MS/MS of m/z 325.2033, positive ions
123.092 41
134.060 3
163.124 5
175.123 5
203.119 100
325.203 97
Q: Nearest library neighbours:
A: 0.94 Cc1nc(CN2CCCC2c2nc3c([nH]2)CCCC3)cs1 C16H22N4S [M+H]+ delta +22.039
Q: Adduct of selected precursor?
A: [M+H]+
Q: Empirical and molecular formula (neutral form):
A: C19H24N4O
Q: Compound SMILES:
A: NC(=O)c1ccc(CN2CCCC2c2nc3c([nH]2)CCCC3)cc1
Q: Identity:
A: 4-{[2-(4,5,6,7-tetrahydro-1H-1,3-benzodiazol-2-yl)pyrrolidin-1-yl]methyl}benzamide
Q: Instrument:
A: Bruker timsTOF Pro 2
Q: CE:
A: 20 eV
Q: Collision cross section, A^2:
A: 173.7
